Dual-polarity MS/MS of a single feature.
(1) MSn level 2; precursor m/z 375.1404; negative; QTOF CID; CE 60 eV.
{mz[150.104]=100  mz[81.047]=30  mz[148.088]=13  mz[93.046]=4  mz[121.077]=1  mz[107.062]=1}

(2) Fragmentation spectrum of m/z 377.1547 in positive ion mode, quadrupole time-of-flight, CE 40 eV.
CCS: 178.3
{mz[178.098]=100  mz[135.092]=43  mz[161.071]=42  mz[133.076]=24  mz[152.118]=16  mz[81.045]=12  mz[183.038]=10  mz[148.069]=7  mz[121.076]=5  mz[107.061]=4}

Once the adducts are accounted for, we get 376.1477 from 375.1404 as [M-H]-; 376.1474 from 377.1547 as [M+H]+.
Question: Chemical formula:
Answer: C19H22ClFN4O
Question: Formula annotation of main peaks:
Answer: from the [M-H]- precursor, 150.104 C8H12N3-; 148.088 C8H10N3-; 93.046 C5H5N2-
Question: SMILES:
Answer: O=C(NCC1(c2ccc(F)cc2Cl)CC1)N1CCCC(c2ccn[nH]2)C1
